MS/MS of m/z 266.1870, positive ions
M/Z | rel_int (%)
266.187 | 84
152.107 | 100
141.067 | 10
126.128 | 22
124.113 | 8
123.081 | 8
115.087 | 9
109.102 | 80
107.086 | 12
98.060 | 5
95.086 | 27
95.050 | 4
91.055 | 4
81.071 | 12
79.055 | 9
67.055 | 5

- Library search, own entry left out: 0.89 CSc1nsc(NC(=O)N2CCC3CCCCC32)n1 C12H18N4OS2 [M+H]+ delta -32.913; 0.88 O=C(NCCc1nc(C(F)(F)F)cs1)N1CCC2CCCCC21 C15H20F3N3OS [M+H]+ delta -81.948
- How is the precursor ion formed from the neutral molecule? [M+H]+
- Which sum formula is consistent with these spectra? C14H23N3O2
- Connectivity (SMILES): O=C1CC(CNC(=O)N2CC3(CCCCC3)C2)CN1
- MS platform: Bruker timsTOF Pro 2
- Energy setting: 20/40/60 eV combined
- Collision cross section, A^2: 162.7
